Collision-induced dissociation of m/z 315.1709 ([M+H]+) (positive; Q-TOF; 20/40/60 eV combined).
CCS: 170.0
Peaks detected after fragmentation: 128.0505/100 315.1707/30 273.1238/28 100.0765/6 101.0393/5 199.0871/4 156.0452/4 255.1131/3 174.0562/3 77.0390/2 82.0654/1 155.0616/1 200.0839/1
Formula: C18H22N2O3
Groups: amide, benzene ring, pyridine, morpholine
Smiles: CC(C)OCC1CN(C(=O)c2ccc3ccccc3n2)CCO1
